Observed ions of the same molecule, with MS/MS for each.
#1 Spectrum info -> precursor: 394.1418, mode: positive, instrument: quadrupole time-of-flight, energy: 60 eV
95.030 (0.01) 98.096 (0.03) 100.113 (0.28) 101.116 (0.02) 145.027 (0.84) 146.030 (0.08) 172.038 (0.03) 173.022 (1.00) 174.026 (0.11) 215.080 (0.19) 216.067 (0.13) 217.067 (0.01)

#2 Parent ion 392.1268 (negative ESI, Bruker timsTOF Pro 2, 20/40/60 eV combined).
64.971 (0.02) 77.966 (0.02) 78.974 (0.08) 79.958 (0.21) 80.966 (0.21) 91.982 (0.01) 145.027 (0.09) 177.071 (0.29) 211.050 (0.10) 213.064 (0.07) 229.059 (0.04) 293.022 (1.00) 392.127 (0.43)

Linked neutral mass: 393.1345 from 394.1418 as [M+H]+; 393.1341 from 392.1268 as [M-H]-
FORMULA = C16H22F3N3O3S
FRAGMENTS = from the [M+H]+ precursor, 215.080 C10H10F3N2+; 173.022 C8H4F3O+; 145.027 C7H4F3+; 100.113 C6H14N+
SMILES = CC1CCN(S(=O)(=O)NCCNC(=O)c2ccc(C(F)(F)F)cc2)CC1
NAME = N-(2-{[(4-methylpiperidin-1-yl)sulfonyl]amino}ethyl)-4-(trifluoromethyl)benzamide
